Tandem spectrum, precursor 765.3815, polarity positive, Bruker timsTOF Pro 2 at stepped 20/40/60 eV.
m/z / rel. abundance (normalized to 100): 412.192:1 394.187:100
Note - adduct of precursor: [2M+Na]+. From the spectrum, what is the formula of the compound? C19H25N5O3. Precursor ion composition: C38H50N10NaO6+.
